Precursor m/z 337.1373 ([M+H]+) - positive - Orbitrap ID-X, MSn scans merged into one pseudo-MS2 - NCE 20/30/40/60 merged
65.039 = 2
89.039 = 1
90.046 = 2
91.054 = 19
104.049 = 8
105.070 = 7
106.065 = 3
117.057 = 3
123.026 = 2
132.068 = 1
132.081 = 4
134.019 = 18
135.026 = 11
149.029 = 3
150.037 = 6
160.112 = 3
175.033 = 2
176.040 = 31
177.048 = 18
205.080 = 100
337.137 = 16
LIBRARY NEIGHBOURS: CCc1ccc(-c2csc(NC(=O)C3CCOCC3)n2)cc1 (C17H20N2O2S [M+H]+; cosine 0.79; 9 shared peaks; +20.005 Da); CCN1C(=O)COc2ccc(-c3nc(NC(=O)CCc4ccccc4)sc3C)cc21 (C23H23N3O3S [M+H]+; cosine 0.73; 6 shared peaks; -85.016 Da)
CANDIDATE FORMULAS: C14H19F3N2O4 (+1.0 ppm), C20H20N2OS (+1.2 ppm), C12H24F3O5P (-3.9 ppm); 33 CHNOPSFCl formulas within 5 ppm
FORMULA: C20H20N2OS
DIAGNOSTIC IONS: 91.054 = benzyl/tropylium
GROUPS: amide; benzene ring; thiazole
SMILES: CCN(C(=O)CCc1ccccc1)c1nc(-c2ccccc2)cs1
